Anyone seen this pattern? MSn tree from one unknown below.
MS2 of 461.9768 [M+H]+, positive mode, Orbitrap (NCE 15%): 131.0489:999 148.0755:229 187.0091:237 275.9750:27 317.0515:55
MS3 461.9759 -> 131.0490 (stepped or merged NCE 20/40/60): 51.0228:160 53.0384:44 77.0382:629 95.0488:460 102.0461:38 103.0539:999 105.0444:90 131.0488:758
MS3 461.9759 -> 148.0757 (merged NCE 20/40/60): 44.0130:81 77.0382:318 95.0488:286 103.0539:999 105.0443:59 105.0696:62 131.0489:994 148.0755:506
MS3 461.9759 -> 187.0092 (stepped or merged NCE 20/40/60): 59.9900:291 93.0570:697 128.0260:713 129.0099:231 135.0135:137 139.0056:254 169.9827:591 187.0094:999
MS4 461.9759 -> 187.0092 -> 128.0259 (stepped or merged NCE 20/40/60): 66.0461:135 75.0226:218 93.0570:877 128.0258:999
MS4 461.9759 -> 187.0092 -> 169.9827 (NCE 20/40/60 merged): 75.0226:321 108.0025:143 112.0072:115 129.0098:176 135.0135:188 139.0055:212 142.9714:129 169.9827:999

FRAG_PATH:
C18H16Cl4N3OS+ -(C9H9Cl4N3S)-> C9H7O+
C18H16Cl4N3OS+ -(C9H6Cl4N2S)-> C9H10NO+
C18H16Cl4N3OS+ -(C11H8Cl3NO)-> C7H8ClN2S+ -(CHNS)-> C6H7ClN+
C18H16Cl4N3OS+ -(C11H8Cl3NO)-> C7H8ClN2S+ -(H3N)-> C7H5ClNS+
formula	C18H15Cl4N3OS
class	Cinnamic acid amides
smiles	O=C(C=Cc1ccccc1)NC(NC(=S)Nc1ccc(Cl)cc1)C(Cl)(Cl)Cl
